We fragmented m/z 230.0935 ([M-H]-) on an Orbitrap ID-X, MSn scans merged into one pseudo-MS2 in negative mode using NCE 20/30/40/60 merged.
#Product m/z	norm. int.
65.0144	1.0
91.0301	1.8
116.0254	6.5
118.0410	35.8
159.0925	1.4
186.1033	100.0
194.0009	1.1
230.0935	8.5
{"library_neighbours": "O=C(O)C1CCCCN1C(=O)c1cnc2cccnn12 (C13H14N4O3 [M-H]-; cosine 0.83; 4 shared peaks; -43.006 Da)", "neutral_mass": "231.1008", "candidate_formulas": "C12H13N3O2 (0.0 ppm), C7H14ClN7 (+3.7 ppm), C9H14FN3O3 (-4.9 ppm); 5 CHNOPSFCl formulas within 5 ppm", "formula": "C12H13N3O2", "fragments": "186.1033 C11H12N3-, 118.0410 C6H4N3-, 116.0254 C6H2N3-", "neutral_losses": "CO2 (carbon dioxide) to 186.1033", "rdbe": "8", "smiles": "O=C(O)c1cnc2c(cnn2C2CCCC2)c1"}
